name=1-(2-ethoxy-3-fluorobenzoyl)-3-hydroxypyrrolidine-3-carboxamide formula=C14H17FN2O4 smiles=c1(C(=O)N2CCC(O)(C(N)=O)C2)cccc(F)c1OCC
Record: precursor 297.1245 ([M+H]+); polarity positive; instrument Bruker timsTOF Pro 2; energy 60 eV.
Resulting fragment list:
abundant: 83.0292	111.0244	139.0198. less abundant: 91.0547	109.0451	149.0405. low abundance: 101.0392.
Collision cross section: 161.2
